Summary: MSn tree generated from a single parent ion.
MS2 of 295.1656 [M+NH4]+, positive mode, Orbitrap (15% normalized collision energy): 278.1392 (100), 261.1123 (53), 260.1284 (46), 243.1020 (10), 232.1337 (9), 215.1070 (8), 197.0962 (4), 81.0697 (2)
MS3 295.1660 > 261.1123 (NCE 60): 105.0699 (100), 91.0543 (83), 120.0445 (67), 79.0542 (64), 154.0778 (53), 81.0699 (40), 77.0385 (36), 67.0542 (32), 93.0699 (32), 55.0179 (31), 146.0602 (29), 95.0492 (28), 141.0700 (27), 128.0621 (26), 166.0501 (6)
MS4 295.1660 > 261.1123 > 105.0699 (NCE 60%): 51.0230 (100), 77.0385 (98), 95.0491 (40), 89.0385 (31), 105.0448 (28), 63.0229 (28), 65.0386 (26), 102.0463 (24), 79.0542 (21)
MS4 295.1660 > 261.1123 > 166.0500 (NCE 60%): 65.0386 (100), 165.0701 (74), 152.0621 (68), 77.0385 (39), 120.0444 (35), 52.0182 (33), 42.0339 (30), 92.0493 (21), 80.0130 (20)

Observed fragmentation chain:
C15H23N2O4+ -(H6N2)-> C15H17O4+ -(C7H8O4)-> C8H9+
Formula: C15H19NO4
Class: Lipids and lipid-like molecules > Prenol lipids > Terpene lactones
Name: Pinthunamide
Smiles: CC(=CC(=O)CC12C(=O)OC3(C)CCC1CC32)C(N)=O
